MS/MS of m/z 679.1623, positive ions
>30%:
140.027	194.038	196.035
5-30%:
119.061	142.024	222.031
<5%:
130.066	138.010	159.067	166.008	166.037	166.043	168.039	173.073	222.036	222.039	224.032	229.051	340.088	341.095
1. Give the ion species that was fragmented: [2M+H]+
2. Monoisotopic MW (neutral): 339.0775
3. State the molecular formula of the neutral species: C18H14ClN3O2
4. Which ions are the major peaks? 194.038 C10H9ClNO+; 166.043 C9H9ClN+; 140.027 C7H7ClN+; 119.061 C7H7N2+
5. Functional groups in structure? lactam, benzene ring, aryl chloride
6. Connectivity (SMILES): O=C1CC(c2nc(-c3ccccc3)no2)CN1c1ccccc1Cl
7. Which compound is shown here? 1-(2-chlorophenyl)-4-(3-phenyl-1,2,4-oxadiazol-5-yl)pyrrolidin-2-one
8. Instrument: Bruker timsTOF Pro 2
9. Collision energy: 60 eV
10. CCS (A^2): 247.5
